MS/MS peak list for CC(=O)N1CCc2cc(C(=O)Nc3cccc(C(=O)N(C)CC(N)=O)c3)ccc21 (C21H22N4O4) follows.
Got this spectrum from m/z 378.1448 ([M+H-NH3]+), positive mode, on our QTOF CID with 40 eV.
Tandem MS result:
strong (>30%): 307.108 188.071 237.103
medium (5-30%): 144.045 265.098 118.066 146.060
weak (<5%): 219.092 121.029 209.106 279.112
